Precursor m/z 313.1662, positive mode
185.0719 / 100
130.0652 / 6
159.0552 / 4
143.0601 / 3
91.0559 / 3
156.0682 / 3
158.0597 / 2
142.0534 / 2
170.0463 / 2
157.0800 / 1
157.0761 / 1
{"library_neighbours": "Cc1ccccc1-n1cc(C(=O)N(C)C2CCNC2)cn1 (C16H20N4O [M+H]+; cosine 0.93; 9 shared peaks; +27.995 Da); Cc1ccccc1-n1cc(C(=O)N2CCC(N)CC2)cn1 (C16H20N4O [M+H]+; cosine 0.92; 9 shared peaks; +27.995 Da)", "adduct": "[M+H]+", "neutral_mass": "312.1586", "formula": "C17H20N4O2", "smiles": "Cc1ccccc1-n1cc(C(=O)NC2CCC(C(N)=O)C2)cn1", "instrument": "Bruker timsTOF Pro 2", "collision_energy": "40 eV", "ccs": "180.6"}
